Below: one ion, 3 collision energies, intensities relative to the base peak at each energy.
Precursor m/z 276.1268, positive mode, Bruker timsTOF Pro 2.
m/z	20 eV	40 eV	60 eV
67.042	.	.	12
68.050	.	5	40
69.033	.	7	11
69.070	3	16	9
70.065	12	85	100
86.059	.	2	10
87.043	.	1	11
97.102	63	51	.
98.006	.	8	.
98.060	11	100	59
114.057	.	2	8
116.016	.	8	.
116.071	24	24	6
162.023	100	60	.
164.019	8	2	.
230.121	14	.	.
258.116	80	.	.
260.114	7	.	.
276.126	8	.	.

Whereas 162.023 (C5H8NO3S+) is the most intense fragment under gentle conditions, 70.065 (C4H8N+) prevails under harsh ones.
Precursor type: [M+H]+. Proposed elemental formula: C12H21NO4S. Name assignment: 1-cyclohexylmethanesulfonylpyrrolidine-3-carboxylic acid. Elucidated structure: O=C(O)C1CCN(S(=O)(=O)CC2CCCCC2)C1.
